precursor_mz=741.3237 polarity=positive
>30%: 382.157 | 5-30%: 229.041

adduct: [2M+Na]+
neutral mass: 359.1667
formula: C19H25N3O2S
fragments: 229.041 C10H10N2NaOS+
groups: amide; methoxy; thioether; benzene ring; imidazole
smiles: COc1cccc(-n2ccnc2SCCC(=O)NC2CCCCC2)c1
name: N-cyclohexyl-3-{[1-(3-methoxyphenyl)-1H-imidazol-2-yl]sulfanyl}propanamide
instrument: Bruker timsTOF Pro 2
collision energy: 20/40/60 eV combined
ccs: 283.0
